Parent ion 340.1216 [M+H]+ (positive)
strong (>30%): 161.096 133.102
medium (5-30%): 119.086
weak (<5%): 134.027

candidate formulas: C16H21NO5S (+0.8 ppm), C18H23Cl2NO (-4.0 ppm), C12H20F2N3O4P (-4.8 ppm); 65 CHNOPSFCl formulas within 10 ppm
formula: C16H21NO5S
fragments: 161.096 C11H13O+; 133.102 C10H13+; 119.086 C9H11+
smiles: Cc1cc(C)cc(CCC(=O)N2CCS(=O)(=O)CC2C(=O)O)c1
name: 4-[3-(3,5-dimethylphenyl)propanoyl]-1,1-dioxo-1lambda6-thiomorpholine-3-carboxylic acid
instrument: Bruker timsTOF Pro 2
collision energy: 20 eV
ccs: 179.5
